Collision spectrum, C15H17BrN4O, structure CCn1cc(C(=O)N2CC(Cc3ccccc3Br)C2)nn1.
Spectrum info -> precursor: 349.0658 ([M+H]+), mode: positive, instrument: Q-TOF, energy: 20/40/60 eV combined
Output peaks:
mz 68.014; h 0.17
mz 90.047; h 0.12
mz 96.045; h 0.43
mz 115.055; h 0.22
mz 124.051; h 0.18
mz 128.062; h 0.12
mz 129.070; h 0.42
mz 130.078; h 0.56
mz 153.078; h 0.28
mz 168.965; h 1.00
mz 321.060; h 0.14
mz 349.067; h 0.40
